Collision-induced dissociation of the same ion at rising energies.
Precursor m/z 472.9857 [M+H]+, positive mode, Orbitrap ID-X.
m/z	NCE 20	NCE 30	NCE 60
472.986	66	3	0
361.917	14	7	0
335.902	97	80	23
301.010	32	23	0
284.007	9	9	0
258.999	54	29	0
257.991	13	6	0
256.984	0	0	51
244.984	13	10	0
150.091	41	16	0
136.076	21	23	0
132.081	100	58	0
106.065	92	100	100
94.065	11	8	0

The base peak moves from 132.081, C9H10N+, at the lowest energy to 106.065, C7H8N+, at the highest.
fragments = 361.917 C15H10Br2N+, 335.902 C13H8Br2N+, 301.010 C15H12BrNO+, 258.999 C13H10BrN+, 257.991 C13H9BrN+, 256.984 C13H8BrN+, 244.984 C12H8BrN+, 150.091 C9H12NO+
formula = C21H18Br2N2O
class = Benzene and substituted derivatives / Biphenyls and derivatives
name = P7C3
smiles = c12ccc(Br)cc1c1cc(Br)ccc1n2CC(O)CNc1ccccc1
